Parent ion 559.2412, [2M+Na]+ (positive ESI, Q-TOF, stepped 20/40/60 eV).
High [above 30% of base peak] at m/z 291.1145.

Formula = C13H20N2O2S
Precursor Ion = C26H40N4NaO4S2+
